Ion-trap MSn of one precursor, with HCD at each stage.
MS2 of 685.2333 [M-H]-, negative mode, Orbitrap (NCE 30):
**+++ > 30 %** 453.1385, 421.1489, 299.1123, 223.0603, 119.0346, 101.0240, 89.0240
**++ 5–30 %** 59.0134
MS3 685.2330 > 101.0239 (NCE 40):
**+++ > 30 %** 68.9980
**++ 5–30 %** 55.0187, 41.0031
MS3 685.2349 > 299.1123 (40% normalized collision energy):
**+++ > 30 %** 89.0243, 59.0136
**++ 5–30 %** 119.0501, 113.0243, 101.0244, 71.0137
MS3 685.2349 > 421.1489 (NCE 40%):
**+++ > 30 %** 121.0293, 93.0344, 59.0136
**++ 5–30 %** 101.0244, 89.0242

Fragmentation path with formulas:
C31H41O17- -(C27H36O14)-> C4H5O3-
C31H41O17- -(C17H22O10)-> C14H19O7-
C31H41O17- -(C10H16O8)-> C21H25O9-
{"formula": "C31H42O17", "smiles": "CC=C1C(OC2OC(CO)C(O)C(O)C2O)OC=C(C(=O)OC)C1CC(=O)OCC1OC(OCCc2ccc(O)cc2)C(O)C(O)C1O", "name": "Nuezhenide", "reported_from": "Ligustrum lucidum, Ligustrum japonicum and 6 more"}
